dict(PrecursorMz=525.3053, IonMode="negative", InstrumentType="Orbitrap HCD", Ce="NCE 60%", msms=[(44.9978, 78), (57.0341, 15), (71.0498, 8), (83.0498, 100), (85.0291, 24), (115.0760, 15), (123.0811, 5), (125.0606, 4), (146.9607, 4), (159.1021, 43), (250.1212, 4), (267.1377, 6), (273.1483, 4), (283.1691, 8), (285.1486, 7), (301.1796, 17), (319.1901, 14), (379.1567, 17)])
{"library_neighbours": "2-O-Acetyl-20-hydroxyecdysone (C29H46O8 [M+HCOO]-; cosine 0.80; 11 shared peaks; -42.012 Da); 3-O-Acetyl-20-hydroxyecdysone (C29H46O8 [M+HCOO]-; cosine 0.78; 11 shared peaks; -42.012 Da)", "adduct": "[M+HCOO]-", "candidate_formulas": "C22H45ClN4O5 (-1.6 ppm), C23H48N2O4S2 (+3.2 ppm), C27H44O7 (-3.3 ppm), C24H47ClFN2O2P (+4.8 ppm); 41 CHNOPSFCl formulas within 5 ppm", "formula": "C27H44O7", "np_class": "Terpenoids / Steroids", "name": "20-HYDROXYECDYSONE", "smiles": "CC(C)(O)CCC(O)C(C)(O)C1CCC2(O)C3=CC(=O)C4CC(O)C(O)CC4(C)C3CCC12C"}
